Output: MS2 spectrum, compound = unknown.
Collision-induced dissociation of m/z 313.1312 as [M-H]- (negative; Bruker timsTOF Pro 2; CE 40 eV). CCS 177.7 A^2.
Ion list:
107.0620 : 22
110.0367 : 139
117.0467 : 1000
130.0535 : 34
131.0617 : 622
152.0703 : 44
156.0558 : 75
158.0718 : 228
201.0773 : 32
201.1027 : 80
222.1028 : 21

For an [M-H]- ion, the uncharged species has mass 313.1312 + 1.0073 = 314.1385 Da.
Q: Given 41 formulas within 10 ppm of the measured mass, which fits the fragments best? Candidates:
C16H18N4O3 +1.9 ppm, 100%
C14H23N2O4P -3.4 ppm, 100%
C16H18F4N2 -6.8 ppm, 100%
Both C16H18N4O3 and C16H18F4N2 account for the product ions equally. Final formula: C16H18N4O3 (+1.9 ppm, RDBE 10).
Can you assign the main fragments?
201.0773 C10H9N4O-, loss of C6H8O2
158.0718 C9H8N3-, loss of C7H9NO3
156.0558 C9H6N3-, loss of C7H11NO3
110.0367 C4H4N3O-, loss of C12H13NO2
Each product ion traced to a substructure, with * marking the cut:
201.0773 *Nc1ccccc1-n1ccc(C(N)=O)n1
158.0718 *Nc1ccccc1-n1ccc(*)n1
156.0558 *Nc1ccccc1-n1ccc(*)n1
110.0367 *n1ccc(C(N)=O)n1
Verdict: NC(=O)c1ccn(-c2ccccc2NC(=O)C2CCOCC2)n1 (formula C16H18N4O3).
